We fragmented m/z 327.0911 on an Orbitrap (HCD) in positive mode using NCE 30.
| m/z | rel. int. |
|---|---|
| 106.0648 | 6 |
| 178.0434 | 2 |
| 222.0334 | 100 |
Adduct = [M+H]+
Candidate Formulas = C10H13F3N4O5 (+0.1 ppm), C16H14N4O2S (+0.2 ppm), C12H20Cl2F4O (+3.3 ppm), C18H15ClN2O2 (+5.0 ppm), C9H11FN10OS (+5.0 ppm); 40 CHNOPSFCl formulas within 5 ppm
Formula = C16H14N4O2S
Smiles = Cc1nc(-c2ncccn2)sc1C(=O)OC(C)c1ccncc1
